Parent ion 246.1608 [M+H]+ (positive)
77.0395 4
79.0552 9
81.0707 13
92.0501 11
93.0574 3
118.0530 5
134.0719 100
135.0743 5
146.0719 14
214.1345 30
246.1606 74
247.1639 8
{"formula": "C14H19N3O", "fragments": "214.1345 C13H16N3+, 146.0719 C8H8N3+, 134.0719 C7H8N3+, 118.0530 C7H6N2+, 92.0501 C6H6N+, 81.0707 C6H9+, 79.0552 C6H7+, 77.0395 C6H5+", "diagnostic_ions": "77.0395 = phenyl", "smiles": "COCCC1(CNc2nc3ccccc3[nH]2)CC1", "instrument": "Bruker timsTOF Pro 2", "collision_energy": "20/40/60 eV combined", "ccs": "156.4"}
